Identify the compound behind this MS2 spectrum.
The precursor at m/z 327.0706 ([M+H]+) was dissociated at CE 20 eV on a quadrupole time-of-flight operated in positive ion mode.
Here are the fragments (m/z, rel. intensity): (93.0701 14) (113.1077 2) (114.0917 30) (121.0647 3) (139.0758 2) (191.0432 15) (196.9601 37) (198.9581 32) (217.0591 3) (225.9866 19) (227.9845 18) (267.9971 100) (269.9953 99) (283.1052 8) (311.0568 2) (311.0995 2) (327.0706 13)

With [M+H]+ as the ion type, we get M = 327.0706 - 1.0073 = 326.0633.
Allowing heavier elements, C14H19BrN2O2 fits at +1.0 ppm (RDBE 6).
Top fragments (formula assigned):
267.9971 C11H11BrNO2+, loss of C3H9N
225.9866 C9H9BrNO+, loss of C5H11NO
196.9601 C8H6BrO+, loss of C6H14N2O
114.0917 C6H12NO+, loss of C8H8BrNO
93.0701 C7H9+, loss of C7H11BrN2O2
Fragmentation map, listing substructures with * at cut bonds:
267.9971 *C(=O)CCNC(=O)c1cc(C)cc(Br)c1
225.9866 *CNC(=O)c1cc(C)cc(Br)c1
196.9601 *C(=O)c1cc(C)cc(Br)c1
114.0917 *CCC(=O)NCCC
It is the C14H19BrN2O2 compound drawn as CCCNC(=O)CCNC(=O)c1cc(C)cc(Br)c1.
